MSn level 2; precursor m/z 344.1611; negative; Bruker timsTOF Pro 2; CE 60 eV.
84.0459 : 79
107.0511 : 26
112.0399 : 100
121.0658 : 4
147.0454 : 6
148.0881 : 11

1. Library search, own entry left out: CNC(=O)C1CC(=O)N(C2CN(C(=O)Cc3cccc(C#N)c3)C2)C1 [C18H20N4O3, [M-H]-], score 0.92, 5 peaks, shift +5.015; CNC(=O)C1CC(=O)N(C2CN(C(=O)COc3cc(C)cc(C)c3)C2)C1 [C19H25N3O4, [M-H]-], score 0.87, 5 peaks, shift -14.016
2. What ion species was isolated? [M-H]-
3. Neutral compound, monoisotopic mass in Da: 345.1689
4. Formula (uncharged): C18H23N3O4
5. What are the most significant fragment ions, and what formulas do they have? 148.0881 C8H10N3-, 147.0454 C9H7O2-, 121.0658 C8H9O-, 112.0399 C5H6NO2-, 107.0511 C7H7O-, 84.0459 C4H6NO-
6. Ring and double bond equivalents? 9
7. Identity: N-methyl-1-{1-[2-(4-methylphenoxy)acetyl]azetidin-3-yl}-5-oxopyrrolidine-3-carboxamide
8. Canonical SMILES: CNC(=O)C1CC(=O)N(C2CN(C(=O)COc3ccc(C)cc3)C2)C1
